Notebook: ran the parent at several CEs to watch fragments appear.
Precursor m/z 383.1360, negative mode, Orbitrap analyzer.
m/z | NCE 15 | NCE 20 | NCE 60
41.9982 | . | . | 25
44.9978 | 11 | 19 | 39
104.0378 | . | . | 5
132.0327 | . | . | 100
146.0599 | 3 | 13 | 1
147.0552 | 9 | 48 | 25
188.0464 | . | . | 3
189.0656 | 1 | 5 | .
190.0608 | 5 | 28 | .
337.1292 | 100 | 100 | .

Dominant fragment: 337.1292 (C18H17N4O3-) at low energy, 132.0327 (C7H4N2O-) at high energy.
Precursor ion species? [M+HCOO]-. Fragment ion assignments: 337.1292 C18H17N4O3-, 132.0327 C7H4N2O-, 41.9982 CNO-. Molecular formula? C18H18N4O3. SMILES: COc1ccn2ncc(C(=O)NC(Cc3ccccc3)C(N)=O)c2c1.
